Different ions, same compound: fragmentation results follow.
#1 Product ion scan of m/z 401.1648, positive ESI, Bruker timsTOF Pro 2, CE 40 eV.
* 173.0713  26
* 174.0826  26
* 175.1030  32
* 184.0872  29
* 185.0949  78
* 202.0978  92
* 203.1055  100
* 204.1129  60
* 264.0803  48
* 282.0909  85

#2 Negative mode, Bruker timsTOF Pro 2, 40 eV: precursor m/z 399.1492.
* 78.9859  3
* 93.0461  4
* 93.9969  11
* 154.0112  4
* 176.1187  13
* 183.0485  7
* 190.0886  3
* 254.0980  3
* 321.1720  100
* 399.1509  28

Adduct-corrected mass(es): 400.1575 from 401.1648 as [M+H]+, 400.1565 from 399.1492 as [M-H]-.
Question: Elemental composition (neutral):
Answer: C20H24N4O3S
Question: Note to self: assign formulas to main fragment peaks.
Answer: from the [M-H]- precursor, 321.1720 C19H21N4O-, 176.1187 C10H14N3-, 93.9969 CH4NO2S-, 93.0461 C5H5N2-
Question: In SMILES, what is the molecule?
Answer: CS(=O)(=O)N1CCCC(Nc2ncccc2C(=O)N2CCc3ccccc32)C1
